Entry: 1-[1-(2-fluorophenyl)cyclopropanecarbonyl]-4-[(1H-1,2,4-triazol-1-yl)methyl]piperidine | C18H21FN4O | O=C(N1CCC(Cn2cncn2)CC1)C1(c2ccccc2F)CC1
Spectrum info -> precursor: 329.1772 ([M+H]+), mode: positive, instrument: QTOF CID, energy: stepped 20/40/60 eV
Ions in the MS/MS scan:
135.061 999
115.055 356
163.056 194
133.045 181
329.178 163
109.045 162
260.145 43
